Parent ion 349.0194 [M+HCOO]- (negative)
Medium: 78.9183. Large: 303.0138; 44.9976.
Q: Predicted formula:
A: C14H13BrN2O
Q: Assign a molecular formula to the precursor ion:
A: C15H14BrN2O3-
Q: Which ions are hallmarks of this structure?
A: 78.9183 = bromide
Q: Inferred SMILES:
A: Cc1ccc(C(=O)NCc2cccnc2)cc1Br
Q: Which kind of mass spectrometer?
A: Orbitrap ID-X
Q: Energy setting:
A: 20% (normalized)
